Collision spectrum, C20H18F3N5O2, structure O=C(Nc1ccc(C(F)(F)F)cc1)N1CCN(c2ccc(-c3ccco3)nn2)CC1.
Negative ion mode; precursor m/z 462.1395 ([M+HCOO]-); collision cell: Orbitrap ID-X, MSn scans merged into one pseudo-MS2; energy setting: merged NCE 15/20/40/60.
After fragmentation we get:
> 30 % at m/z 160.0508 229.1084 416.1336.
5–30 % at m/z 160.0375.
≤ 5 % at m/z 174.0663 186.0663.
